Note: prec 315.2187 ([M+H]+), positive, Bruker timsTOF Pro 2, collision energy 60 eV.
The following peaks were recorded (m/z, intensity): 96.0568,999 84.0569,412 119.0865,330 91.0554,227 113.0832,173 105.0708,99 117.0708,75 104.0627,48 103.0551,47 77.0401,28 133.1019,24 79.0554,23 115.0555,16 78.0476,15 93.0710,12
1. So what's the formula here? C18H26N4O
2. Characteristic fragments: 91.0554 = benzyl/tropylium, 77.0401 = phenyl
3. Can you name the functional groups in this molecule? amide, benzene ring
4. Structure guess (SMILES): CCc1ccc(CCC(=O)NCCc2nncn2C(C)C)cc1
5. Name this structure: 3-(4-ethylphenyl)-N-{2-[4-(propan-2-yl)-4H-1,2,4-triazol-3-yl]ethyl}propanamide
